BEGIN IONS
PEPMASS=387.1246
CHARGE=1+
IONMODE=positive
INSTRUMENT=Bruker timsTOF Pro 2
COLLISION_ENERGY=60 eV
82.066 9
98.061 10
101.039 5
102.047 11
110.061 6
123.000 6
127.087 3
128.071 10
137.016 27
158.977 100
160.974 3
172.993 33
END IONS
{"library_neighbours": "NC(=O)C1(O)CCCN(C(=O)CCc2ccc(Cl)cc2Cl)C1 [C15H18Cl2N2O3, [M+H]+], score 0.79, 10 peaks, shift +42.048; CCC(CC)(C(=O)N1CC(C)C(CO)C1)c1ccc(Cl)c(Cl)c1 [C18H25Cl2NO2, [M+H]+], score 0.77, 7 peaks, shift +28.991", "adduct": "[M+H]+", "neutral_mass": "386.1164", "candidate_formulas": "C15H23N4O4PS (-1.1 ppm), C18H24Cl2N2O3 (+2.4 ppm), C14H24FO9P (+8.1 ppm); 150 CHNOPSFCl formulas within 10 ppm", "formula": "C18H24Cl2N2O3", "fragments": "128.071 C6H10NO2+; 110.061 C6H8NO+; 98.061 C5H8NO+; 82.066 C5H8N+", "groups": "carboxylic acid, amide, secondary amine, benzene ring, piperidine, aryl chloride", "smiles": "CCC(CC)(NC(=O)C1CCC(C(=O)O)NC1)c1ccc(Cl)c(Cl)c1"}
